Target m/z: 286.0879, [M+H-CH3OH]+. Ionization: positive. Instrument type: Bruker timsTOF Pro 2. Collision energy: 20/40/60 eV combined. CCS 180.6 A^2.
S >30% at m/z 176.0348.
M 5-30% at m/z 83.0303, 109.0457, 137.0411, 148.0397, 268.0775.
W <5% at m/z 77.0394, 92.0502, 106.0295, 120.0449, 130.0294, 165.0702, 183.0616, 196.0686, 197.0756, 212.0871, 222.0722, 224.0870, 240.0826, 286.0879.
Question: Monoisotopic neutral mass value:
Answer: 317.1063
Question: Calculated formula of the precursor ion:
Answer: C16H13FNO3+
Question: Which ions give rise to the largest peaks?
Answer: 268.0775 C16H11FNO2+; 176.0348 C9H6NO3+; 148.0397 C8H6NO2+; 137.0411 C8H6FO+; 109.0457 C7H6F+
Question: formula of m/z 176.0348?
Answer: C9H6NO3+
Question: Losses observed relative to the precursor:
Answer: H2O (water) to 268.0775
Question: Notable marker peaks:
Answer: 109.0457 = fluorobenzyl
Question: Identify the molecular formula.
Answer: C17H16FNO4
Question: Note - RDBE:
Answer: 10
Question: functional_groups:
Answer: carboxylic acid, amide, methoxy, benzene ring, aryl fluoride
Question: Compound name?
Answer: 3-(5-fluoro-2-methylbenzamido)-5-(methoxymethyl)benzoic acid
Question: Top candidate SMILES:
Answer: COCc1cc(NC(=O)c2cc(F)ccc2C)cc(C(=O)O)c1
